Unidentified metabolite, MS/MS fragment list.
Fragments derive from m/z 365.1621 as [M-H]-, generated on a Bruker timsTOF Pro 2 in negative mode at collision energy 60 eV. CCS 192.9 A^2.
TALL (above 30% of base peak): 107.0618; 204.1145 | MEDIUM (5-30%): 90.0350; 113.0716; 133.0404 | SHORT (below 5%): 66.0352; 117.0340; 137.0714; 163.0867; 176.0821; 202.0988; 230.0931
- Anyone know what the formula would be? C20H22N4O3
- 2D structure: NC(=O)Nc1cccc(NC(=O)C2CCCN2C(=O)Cc2ccccc2)c1
- Compound: N-[3-(carbamoylamino)phenyl]-1-(2-phenylacetyl)pyrrolidine-2-carboxamide
